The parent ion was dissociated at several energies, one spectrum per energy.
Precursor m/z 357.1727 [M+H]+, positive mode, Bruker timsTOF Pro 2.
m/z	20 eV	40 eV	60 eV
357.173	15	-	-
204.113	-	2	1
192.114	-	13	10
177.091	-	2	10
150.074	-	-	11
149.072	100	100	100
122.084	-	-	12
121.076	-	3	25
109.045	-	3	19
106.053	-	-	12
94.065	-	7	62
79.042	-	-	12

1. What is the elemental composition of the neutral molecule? C19H21FN4O2
2. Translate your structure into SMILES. CN(C)c1ccc(C(=O)NC2CCN(Cc3ccc(F)cc3)C2=O)cn1
